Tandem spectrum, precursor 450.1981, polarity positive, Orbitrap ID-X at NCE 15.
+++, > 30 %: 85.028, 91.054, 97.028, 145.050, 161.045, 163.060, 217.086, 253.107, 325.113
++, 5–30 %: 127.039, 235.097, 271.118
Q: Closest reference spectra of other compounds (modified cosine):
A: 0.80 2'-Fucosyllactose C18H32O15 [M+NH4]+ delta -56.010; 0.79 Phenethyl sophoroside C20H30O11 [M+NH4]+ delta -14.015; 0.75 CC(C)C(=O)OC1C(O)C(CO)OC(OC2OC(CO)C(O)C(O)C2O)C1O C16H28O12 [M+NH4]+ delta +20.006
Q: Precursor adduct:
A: [M+NH4]+
Q: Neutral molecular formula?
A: C19H28O11
Q: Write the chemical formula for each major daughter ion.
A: 325.113 C12H21O10+; 253.107 C13H17O5+; 163.060 C6H11O5+; 145.050 C6H9O4+; 91.054 C7H7+
Q: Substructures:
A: alcohol, glycoside, benzene ring
Q: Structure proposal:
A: OC1C(OCc2ccccc2)OC(COC2OC(CO)C(O)C(O)C2O)C(O)C1O
Q: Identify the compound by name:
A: Benzyl gentiobioside
Q: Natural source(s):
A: Prunus persica, Prunus cerasus
